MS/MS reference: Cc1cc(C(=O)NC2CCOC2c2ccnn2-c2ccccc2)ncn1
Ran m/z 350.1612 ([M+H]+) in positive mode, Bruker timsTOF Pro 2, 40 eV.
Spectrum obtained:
{"msms": {"93.045": 32, "168.081": 100, "183.092": 26, "188.082": 44, "195.092": 74, "213.103": 40, "238.098": 35, "314.141": 58}}
CCS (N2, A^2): 182.8
